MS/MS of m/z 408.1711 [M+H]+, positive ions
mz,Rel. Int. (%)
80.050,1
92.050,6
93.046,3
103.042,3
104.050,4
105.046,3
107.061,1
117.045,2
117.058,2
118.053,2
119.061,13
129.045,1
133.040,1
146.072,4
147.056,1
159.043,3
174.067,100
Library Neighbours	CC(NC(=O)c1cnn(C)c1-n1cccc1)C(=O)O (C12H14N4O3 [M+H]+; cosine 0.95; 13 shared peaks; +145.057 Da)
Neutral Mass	407.1627
Formula	C18H25N5O4S
Smiles	Cn1ncc(C(=O)N2CCCC(S(=O)(=O)N3CCOCC3)C2)c1-n1cccc1
Instrument	Bruker timsTOF Pro 2
Collision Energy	60 eV
Ccs	189.5
